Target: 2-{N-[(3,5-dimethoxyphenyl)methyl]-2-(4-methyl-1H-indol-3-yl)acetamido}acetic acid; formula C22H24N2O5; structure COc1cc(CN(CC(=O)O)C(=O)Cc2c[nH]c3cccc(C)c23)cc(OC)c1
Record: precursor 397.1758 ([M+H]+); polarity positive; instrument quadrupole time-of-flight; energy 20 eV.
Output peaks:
(144.081) 0.64 "C10H10N+"
(151.076) 0.52 "C9H11O2+"
(226.108) 0.54 "C11H16NO4+"
(280.134) 0.10
(294.149) 1.00
(397.177) 0.36 "C22H25N2O5+"
